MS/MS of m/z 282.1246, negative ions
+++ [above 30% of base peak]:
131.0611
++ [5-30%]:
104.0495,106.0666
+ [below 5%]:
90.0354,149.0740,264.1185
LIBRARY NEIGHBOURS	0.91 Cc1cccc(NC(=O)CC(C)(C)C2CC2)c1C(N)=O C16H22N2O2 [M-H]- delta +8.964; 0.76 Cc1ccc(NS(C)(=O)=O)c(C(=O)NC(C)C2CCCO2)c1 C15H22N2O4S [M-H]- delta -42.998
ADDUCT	[M-H]-
CANDIDATE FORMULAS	C16H17N3O2 (-0.7 ppm), C12H13N9 (+8.8 ppm), C10H19F2N3O4 (-8.8 ppm); 22 CHNOPSFCl formulas within 10 ppm
FORMULA	C16H17N3O2
FRAGMENTS	106.0666 C7H8N-
GROUPS	amide, benzene ring, pyridine
SMILES	c1ccc(NC(=O)CCc2ccncc2)c(C(N)=O)c1C
INSTRUMENT	Bruker timsTOF Pro 2
COLLISION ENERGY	40 eV
CCS	191.4
